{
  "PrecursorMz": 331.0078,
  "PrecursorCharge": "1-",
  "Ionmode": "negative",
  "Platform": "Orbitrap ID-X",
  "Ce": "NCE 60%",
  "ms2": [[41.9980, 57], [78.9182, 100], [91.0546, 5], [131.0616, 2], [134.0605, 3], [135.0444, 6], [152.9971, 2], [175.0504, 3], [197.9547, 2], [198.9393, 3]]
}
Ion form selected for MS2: [M-H]-
Predicted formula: C15H13BrN2O2
Assigned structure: Cc1cccc(C(=O)NNC(=O)c2cccc(Br)c2)c1
